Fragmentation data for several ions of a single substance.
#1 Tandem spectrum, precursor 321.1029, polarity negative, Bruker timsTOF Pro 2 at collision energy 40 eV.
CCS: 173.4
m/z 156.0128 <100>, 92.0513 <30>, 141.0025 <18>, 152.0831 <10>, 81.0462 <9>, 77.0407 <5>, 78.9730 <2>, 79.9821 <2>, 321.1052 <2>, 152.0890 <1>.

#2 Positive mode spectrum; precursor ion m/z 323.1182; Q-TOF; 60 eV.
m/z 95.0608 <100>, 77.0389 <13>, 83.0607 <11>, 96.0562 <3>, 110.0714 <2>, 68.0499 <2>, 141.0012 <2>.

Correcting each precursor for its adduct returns 322.1102 from 321.1029 as [M-H]-, 322.1109 from 323.1182 as [M+H]+.
formula: C14H18N4O3S
fragments: from the [M-H]- precursor, 156.0128 C6H6NO2S-, 152.0831 C7H10N3O-, 141.0025 C6H5O2S-, 81.0462 C4H5N2-, 77.0407 C6H5-
smiles: Cn1cc(CNC(=O)CCNS(=O)(=O)c2ccccc2)cn1
